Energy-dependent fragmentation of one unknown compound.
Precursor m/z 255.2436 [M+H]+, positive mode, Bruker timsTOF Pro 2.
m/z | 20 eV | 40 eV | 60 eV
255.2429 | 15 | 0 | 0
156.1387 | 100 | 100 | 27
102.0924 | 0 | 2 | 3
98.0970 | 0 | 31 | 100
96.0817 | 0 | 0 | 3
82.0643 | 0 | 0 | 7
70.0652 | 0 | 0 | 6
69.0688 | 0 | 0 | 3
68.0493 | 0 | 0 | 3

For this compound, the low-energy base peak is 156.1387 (C9H18NO+) and the high-energy base peak is 98.0970 (C6H12N+).
1. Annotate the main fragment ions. 156.1387 C9H18NO+; 98.0970 C6H12N+
2. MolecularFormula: C15H30N2O
3. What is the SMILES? CC(O)CN1CCC(CNCC2CCCC2)CC1
4. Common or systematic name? 1-(4-{[(cyclopentylmethyl)amino]methyl}piperidin-1-yl)propan-2-ol
